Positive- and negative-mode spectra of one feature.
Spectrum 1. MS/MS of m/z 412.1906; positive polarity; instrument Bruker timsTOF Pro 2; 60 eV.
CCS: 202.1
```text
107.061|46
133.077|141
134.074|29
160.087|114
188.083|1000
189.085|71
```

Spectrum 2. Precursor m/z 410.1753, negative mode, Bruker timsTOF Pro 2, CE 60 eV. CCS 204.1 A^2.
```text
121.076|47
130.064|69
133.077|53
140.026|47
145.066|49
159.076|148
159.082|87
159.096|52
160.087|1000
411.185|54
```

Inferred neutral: 411.1833 from 412.1906 as [M+H]+; 411.1826 from 410.1753 as [M-H]-
- Formula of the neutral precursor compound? C22H26ClN5O
- Write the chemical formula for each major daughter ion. from the [M-H]- precursor, 160.087 C9H10N3-, 130.064 C9H8N-
- Write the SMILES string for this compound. Cc1cc(C)n2nc(C)c(C(=O)NCC3CCN(c4cc(Cl)ccc4C)C3)c2n1
